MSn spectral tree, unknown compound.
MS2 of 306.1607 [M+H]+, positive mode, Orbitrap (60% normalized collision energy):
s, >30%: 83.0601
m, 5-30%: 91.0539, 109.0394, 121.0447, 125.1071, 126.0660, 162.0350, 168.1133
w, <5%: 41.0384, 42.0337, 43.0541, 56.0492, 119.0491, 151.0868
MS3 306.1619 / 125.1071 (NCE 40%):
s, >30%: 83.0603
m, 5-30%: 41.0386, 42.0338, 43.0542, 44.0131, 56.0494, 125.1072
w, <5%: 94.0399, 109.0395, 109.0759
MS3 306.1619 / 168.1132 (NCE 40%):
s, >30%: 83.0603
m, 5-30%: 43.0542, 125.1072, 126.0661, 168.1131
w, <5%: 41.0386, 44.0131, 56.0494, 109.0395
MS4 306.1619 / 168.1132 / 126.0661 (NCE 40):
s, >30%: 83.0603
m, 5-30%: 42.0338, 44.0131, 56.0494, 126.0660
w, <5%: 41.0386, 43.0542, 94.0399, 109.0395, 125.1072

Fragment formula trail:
C16H21FN3O2+, minus C9H8FNO2 gives C7H13N2+
C16H21FN3O2+, minus C8H7FO gives C8H14N3O+, minus C3H6 gives C5H8N3O+
formula: C16H20FN3O2
smiles: N(C(=O)c1cc(C(C)C)nn1C)C(CO)c1ccc(F)cc1
